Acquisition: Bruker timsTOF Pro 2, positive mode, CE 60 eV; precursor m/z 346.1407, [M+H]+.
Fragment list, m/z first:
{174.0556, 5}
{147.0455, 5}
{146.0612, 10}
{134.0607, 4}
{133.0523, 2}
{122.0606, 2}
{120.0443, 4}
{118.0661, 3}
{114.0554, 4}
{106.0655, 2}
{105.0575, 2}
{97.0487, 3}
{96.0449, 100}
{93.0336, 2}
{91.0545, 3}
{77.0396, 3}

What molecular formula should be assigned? C17H19N3O5. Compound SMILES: CNC(=O)C1CN(C(=O)COCc2cc(C)on2)c2ccccc2O1.
